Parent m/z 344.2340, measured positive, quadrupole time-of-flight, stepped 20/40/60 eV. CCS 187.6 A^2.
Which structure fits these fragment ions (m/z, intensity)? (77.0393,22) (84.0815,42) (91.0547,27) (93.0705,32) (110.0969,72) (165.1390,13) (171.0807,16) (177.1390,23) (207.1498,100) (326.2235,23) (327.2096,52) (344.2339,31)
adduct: [M+H]+
neutral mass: 343.2260
formula: C20H29N3O2
precursor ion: C20H30N3O2+
fragments: 327.2096 C20H27N2O2+, 326.2235 C20H28N3O+, 207.1498 C12H19N2O+, 177.1390 C11H17N2+, 110.0969 C7H12N+, 93.0705 C7H9+, 91.0547 C7H7+, 84.0815 C5H10N+
smiles: C1CC2(C1)CC(N)(C(=O)N1CCC(Nc3cccc(OC)c3)CC1)C2
